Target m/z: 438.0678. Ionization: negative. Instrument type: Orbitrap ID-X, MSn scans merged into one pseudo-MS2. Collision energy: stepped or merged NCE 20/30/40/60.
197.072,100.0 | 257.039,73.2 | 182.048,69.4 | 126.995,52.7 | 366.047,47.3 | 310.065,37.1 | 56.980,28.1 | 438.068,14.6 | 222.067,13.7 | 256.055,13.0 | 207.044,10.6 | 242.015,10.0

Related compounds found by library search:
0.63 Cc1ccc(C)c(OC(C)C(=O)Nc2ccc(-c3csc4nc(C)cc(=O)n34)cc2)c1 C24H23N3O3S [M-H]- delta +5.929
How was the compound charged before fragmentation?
[M-H]-
Deduce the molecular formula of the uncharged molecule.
C22H18ClN3O3S
Peak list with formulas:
366.047 C19H13ClN3OS-; 310.065 C16H12N3O2S-; 257.039 C13H9N2O2S-; 222.067 C13H8N3O-; 126.995 C6H4ClO-
Which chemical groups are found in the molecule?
amide, lactam, benzene ring, pyridine, aryl chloride
SMILES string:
CN1C(=O)c2cccnc2Sc2cc(NC(=O)C(C)Oc3cccc(Cl)c3)ccc21
